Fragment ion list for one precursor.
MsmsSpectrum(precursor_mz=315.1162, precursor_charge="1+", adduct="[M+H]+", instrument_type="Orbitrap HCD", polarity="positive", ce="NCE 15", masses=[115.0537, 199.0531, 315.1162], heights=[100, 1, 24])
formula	C17H18N2O2S
name	4-{2-[(3-phenyl-2-propynyl)amino]ethyl}benzenesulfonamide
smiles	NS(=O)(=O)c1ccc(CCNCC#Cc2ccccc2)cc1
